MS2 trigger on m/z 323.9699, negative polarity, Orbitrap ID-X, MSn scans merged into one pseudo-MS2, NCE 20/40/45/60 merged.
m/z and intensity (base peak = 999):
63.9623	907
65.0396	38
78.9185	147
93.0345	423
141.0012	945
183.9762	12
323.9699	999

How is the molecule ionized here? [M-H]-
Neutral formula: C13H12BrNO2S
Please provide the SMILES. O=S(=O)(Nc1ccc(Br)cc1C)c1ccccc1
